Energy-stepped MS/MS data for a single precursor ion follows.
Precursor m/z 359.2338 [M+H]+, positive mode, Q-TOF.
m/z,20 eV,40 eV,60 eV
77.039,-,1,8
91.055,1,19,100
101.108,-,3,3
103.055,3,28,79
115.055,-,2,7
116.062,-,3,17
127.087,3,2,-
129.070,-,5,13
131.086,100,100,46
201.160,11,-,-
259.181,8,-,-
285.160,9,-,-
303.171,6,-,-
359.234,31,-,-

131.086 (C10H11+) rules the low-energy spectrum, and 91.055 (C7H7+) rules the high-energy one.
- From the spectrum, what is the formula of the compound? C21H30N2O3
- Proposed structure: CC(C)COC(=O)N1CCCN(C(=O)C2(c3ccccc3)CCC2)CC1
- Record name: 2-methylpropyl 4-(1-phenylcyclobutanecarbonyl)-1,4-diazepane-1-carboxylate
